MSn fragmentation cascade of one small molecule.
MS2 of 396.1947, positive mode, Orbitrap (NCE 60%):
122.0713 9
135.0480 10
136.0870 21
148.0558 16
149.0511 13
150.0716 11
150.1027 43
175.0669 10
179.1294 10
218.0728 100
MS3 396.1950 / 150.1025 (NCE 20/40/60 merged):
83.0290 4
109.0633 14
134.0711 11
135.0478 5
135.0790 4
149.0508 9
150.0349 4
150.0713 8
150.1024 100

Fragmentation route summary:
C20H23FN7O+, minus C12H11FN4O gives C8H12N3+
ADDUCT	[M+H]+
FORMULA	C20H22FN7O
SMILES	Cc1cc(NC(=O)N2CCCC(c3ccnc(N)n3)C2)nn1-c1cccc(F)c1
